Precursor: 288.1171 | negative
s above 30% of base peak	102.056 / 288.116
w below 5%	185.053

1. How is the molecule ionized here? [M-H]-
2. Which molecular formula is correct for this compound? C12H17F2N3O3
3. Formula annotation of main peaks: 102.056 C4H8NO2-
4. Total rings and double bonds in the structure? 5
5. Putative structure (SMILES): Cc1nn(C(F)F)c(C)c1CC(=O)NC(C)(C)C(=O)O
6. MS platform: Bruker timsTOF Pro 2
7. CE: 20 eV
8. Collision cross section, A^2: 168.1
